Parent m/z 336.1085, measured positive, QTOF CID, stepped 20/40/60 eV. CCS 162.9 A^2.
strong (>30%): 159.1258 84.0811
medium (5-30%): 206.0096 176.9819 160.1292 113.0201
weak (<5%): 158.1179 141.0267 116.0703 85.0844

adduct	[M+H]+
neutral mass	335.1003
precursor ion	C14H20F2NO4S+
fragments	206.0096 C7H6F2NO2S+, 176.9819 C6H3F2O2S+, 159.1258 C8H17NO2+, 113.0201 C6H3F2+, 84.0811 C5H10N+
formula	C14H19F2NO4S
rdbe	5
groups	methoxy; sulfonamide; benzene ring; morpholine; aryl fluoride
smiles	O(C)CC1CN(S(=O)(=O)c2cccc(F)c2F)CC(C)(C)O1
